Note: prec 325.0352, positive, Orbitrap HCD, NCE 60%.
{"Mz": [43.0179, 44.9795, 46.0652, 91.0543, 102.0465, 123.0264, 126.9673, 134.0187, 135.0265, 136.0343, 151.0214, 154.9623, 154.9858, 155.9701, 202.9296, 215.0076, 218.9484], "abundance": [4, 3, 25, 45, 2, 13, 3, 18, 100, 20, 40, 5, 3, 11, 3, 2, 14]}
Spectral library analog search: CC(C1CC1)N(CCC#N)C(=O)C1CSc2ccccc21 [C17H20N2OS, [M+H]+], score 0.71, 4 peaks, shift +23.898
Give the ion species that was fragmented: [M+H]+
Write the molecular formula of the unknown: C10H16N2O4S3
Compound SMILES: CCNC1CC(C)S(=O)(=O)c2sc(S(N)(=O)=O)cc21
Best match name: dorzolamide
